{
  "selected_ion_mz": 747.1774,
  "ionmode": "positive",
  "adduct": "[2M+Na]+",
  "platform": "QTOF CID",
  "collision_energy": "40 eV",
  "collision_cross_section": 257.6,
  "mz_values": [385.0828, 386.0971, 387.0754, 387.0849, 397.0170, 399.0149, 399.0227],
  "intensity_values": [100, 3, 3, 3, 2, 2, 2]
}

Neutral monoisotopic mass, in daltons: 362.0936. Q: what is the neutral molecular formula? C17H18N2O5S.
